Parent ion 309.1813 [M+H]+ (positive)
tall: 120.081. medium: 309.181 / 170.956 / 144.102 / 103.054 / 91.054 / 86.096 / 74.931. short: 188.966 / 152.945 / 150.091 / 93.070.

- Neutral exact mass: 308.1736
- Top-ranked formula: C16H24N2O4
- Which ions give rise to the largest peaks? 144.102 C7H14NO2+; 120.081 C8H10N+; 103.054 C8H7+; 93.070 C7H9+; 91.054 C7H7+; 86.096 C5H12N+
- What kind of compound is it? Peptidomimetics / Hybrid peptides
- Best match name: Bestatin
- Suggested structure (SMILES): CC(C)CC(NC(=O)C(O)C(N)Cc1ccccc1)C(=O)O
- Which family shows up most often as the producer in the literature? Streptomycetaceae
- Instrument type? Orbitrap ID-X
- Collision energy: stepped or merged NCE 20/30/60
